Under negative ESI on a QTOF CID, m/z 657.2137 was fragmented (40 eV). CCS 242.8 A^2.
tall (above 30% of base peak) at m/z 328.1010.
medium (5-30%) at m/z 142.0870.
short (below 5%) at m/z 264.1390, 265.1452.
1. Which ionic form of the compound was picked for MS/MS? [2M-H]-
2. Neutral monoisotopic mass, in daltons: 329.1097
3. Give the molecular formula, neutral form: C15H20FNO4S
4. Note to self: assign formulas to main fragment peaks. 142.0870 C7H12NO2-
5. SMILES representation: Cc1ccc(CS(=O)(=O)N2CCCC(CC(=O)O)C2)cc1F
